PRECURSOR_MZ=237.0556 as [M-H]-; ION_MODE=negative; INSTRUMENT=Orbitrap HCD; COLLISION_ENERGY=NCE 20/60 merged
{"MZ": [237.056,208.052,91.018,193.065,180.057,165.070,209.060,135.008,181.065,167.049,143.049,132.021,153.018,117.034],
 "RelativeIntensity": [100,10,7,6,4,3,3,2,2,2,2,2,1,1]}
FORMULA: C15H10O3
SMILES: O=c1cc(-c2ccccc2)oc2cc(O)ccc12
NAME: 7-Hydroxyflavone
